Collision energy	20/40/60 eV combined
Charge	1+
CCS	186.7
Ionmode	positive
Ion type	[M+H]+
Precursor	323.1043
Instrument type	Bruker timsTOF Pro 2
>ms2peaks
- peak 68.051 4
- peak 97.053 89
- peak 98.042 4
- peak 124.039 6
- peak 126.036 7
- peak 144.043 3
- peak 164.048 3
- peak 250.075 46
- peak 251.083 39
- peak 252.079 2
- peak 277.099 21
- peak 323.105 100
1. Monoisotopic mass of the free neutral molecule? 322.0965
2. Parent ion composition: C15H16FN2O5+
3. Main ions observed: 277.099 C14H14FN2O3+, 251.083 C12H12FN2O3+, 250.075 C12H11FN2O3+, 126.036 C6H5FNO+, 124.039 C6H6NO2+, 97.053 C5H7NO+, 68.051 C4H6N+
4. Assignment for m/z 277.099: C14H14FN2O3+
5. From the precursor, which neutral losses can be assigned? CH2O2 (formic acid (or H2O + CO)) to 277.099
6. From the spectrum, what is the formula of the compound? C15H15FN2O5
7. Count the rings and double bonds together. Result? 9
8. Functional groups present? carboxylic acid; amide; benzene ring; aryl fluoride
9. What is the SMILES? Cc1nc(C)c(C(=O)Nc2ccc(OC(C)C(=O)O)c(F)c2)o1
